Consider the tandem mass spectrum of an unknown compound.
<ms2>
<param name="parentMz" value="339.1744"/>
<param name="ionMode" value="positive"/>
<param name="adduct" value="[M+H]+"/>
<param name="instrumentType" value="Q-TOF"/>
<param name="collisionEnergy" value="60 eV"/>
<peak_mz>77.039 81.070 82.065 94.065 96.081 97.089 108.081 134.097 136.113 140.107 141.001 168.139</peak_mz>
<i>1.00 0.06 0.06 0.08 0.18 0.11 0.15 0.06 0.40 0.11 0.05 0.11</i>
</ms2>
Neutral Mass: 338.1664
Precursor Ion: C17H27N2O3S+
Formula: C17H26N2O3S
Groups: methoxy, tertiary amine, sulfonamide, benzene ring, pyrrolidine
Smiles: COC1CCN(C2CCCC2N(C)S(=O)(=O)c2ccccc2)C1
